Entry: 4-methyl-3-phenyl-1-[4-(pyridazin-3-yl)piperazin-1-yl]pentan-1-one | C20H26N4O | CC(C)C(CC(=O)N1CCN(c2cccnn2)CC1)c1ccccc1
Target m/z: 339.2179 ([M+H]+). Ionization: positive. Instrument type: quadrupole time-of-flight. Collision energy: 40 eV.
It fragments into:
83.061 ... 3 C4H7N2+ | 91.055 ... 59 C7H7+ | 105.071 ... 6 C8H9+ | 121.076 ... 2 C7H9N2+ | 122.072 ... 36 C6H8N3+ | 133.102 ... 21 C10H13+ | 136.087 ... 3 C7H10N3+ | 148.087 ... 15 C8H10N3+ | 165.114 ... 100 C8H13N4+
